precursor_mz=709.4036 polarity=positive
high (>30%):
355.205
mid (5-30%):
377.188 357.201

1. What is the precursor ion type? [2M+H]+
2. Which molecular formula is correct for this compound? C18H30N2O3S
3. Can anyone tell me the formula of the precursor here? C36H61N4O6S2+
4. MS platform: Bruker timsTOF Pro 2
5. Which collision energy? 40 eV
6. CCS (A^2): 266.2
